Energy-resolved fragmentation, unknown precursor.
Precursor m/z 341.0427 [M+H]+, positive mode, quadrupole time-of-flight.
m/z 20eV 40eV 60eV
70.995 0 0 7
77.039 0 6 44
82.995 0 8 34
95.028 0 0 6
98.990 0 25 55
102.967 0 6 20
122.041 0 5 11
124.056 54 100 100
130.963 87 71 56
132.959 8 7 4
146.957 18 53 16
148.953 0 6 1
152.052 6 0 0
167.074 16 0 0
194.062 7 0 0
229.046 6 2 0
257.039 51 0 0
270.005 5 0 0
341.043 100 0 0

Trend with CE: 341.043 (C14H14FN2O3S2+) dominant early, 124.056 (C7H7FN+) dominant late.
Main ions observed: 257.039 C10H10FN2O3S+; 167.074 C9H10FNO+; 146.957 C4H3O2S2+; 130.963 C4H3OS2+; 124.056 C7H7FN+; 122.041 C7H5FN+; 102.967 C3H3S2+; 82.995 C4H3S+
Give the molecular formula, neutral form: C14H13FN2O3S2
Molecular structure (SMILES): O=C1C(NS(=O)(=O)c2cccs2)CCN1c1ccccc1F
